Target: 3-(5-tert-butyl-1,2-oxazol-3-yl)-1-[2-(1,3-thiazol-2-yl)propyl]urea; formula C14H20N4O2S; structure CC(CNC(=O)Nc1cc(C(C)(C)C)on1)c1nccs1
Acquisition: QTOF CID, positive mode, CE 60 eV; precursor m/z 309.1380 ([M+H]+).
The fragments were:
high, over 30%: 167.082,126.038,114.038. mid, 5 to 30%: 113.030,112.023,111.020,99.014,98.007,86.007,80.051,69.993. low, up to 5%: 141.102,81.058,79.055,77.040,69.009.
